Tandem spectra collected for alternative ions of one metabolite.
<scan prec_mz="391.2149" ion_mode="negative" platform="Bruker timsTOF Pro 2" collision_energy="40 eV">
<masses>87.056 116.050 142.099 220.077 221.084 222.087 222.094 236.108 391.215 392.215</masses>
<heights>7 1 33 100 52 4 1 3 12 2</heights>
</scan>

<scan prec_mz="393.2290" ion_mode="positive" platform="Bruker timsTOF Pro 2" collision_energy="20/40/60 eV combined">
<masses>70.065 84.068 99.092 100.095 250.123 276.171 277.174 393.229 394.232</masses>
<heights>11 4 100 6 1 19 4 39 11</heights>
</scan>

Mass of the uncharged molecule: 392.2222 from 391.2149 as [M-H]-, 392.2217 from 393.2290 as [M+H]+.
- Which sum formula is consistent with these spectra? C23H28N4O2
- Which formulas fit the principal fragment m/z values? from the [M-H]- precursor, 236.108 C16H14NO-, 220.077 C15H10NO-, 142.099 C6H12N3O-, 87.056 C3H7N2O-
- Assigned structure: COc1ccc(C(CNC(=O)C2CNCCN2C)c2c[nH]c3ccccc23)cc1
